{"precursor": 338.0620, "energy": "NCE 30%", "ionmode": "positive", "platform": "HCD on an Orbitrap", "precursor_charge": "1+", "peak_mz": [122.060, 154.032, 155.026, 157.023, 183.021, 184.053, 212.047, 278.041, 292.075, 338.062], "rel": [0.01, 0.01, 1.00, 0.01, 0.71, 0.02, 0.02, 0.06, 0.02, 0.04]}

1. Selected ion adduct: [M+H]+
2. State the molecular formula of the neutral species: C16H16ClNO3S
3. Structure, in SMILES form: C1(=O)C=C2CN(C(C(=O)OC)c3ccccc3Cl)CCC2S1
4. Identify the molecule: clopidogrel thiolactone
